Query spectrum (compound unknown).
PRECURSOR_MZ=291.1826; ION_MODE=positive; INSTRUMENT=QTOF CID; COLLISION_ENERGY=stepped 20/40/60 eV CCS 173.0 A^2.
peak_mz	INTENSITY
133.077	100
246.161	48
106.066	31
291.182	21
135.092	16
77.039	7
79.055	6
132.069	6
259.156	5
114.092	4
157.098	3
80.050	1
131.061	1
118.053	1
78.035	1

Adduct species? [M+H]+. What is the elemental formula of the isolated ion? C15H23N4O2+. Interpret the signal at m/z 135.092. C8H11N2+. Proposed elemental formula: C15H22N4O2. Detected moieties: amide, methoxy, tertiary amine, pyrrolidine, pyrimidine. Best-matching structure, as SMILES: COCC1(C(N)=O)CCCN1Cc1cnc(C2CC2)nc1.
